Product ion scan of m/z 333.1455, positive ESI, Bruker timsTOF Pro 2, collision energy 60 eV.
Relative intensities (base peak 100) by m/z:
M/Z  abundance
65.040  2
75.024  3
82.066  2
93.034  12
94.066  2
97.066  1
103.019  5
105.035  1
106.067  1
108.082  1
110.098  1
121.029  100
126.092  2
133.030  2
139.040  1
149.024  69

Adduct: [M+H]+
Formula: C17H20N2O5
Smiles: CNC(=O)C12CCOCC1CN(C(=O)c1cccc(C(=O)O)c1)C2
Name: 3-[(3aR,7aR)-7a-(methylcarbamoyl)-octahydropyrano[3,4-c]pyrrole-2-carbonyl]benzoic acid
